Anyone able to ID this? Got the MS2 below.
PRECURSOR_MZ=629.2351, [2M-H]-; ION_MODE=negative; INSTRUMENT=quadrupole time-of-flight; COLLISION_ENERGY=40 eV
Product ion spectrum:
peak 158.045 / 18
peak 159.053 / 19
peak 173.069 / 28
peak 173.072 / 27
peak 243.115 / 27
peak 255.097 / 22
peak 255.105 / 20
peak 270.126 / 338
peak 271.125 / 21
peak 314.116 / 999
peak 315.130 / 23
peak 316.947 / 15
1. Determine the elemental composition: C16H17N3O4
2. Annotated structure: C1C(C(=O)O)C1C(=O)NCc1ccn(-c2ccc(OC)cc2)n1
3. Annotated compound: 2-({[1-(4-methoxyphenyl)-1H-pyrazol-3-yl]methyl}carbamoyl)cyclopropane-1-carboxylic acid
